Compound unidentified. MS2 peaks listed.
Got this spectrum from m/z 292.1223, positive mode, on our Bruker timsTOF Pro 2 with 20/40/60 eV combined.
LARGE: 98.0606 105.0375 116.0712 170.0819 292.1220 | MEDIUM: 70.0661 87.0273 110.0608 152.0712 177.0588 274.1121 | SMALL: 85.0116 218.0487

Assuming [M+H]+, what neutral mass results? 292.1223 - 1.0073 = 291.1150 Da.
Only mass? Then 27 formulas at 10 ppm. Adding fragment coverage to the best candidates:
C11H19FN3O3P +0.7 ppm, 81%
C10H15F2N5O3 +2.5 ppm, 84%
C12H21NO5S +3.4 ppm, 100%
C9H17N5O6 -9.8 ppm, 79%
The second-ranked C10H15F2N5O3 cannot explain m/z 87.0273, whereas C12H21NO5S assigns it as C4H7S+.
Assigned: C12H21NO5S; ppm error +3.4; rings + double bonds 3.
Product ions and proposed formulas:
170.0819 C8H12NO3+, loss of C4H10O2S
152.0712 C8H10NO2+, loss of C4H12O3S
116.0712 C5H10NO2+, loss of C7H12O3S
105.0375 C4H9OS+, loss of C8H13NO4
98.0606 C5H8NO+, loss of C7H14O4S
Pieces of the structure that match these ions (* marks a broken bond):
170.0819 *CCC(=O)N1CCC(C(=O)O)C1
152.0712 *CCC(=O)N1CCC(C(*)=O)C1
116.0712 *N1CCC(C(=O)O)C1
Compound: CC(C)CS(=O)(=O)CCC(=O)N1CCC(C(=O)O)C1; Formula: C12H21NO5S
